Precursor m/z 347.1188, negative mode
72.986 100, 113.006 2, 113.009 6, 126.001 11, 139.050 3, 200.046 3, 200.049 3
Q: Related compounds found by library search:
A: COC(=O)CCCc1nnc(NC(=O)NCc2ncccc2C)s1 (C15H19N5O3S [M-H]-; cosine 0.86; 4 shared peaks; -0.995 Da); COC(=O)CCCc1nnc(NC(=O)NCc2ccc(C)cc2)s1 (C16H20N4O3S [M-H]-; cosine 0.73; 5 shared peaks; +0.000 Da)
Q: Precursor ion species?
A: [M-H]-
Q: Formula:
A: C16H20N4O3S
Q: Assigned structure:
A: COC(=O)CCCc1nnc(NC(=O)NC(C)c2ccccc2)s1
Q: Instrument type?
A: Bruker timsTOF Pro 2
Q: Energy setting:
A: 60 eV
Q: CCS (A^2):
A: 195.1
